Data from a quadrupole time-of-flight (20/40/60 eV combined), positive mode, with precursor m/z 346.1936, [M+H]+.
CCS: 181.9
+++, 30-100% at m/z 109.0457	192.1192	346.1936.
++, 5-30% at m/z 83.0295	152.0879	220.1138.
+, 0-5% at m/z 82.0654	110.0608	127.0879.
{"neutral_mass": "345.1853", "formula": "C19H24FN3O2", "rdbe": "9", "smiles": "N1(Cc2cccc(F)c2)CCCC(C(=O)N(C)Cc2cc(C)on2)C1"}
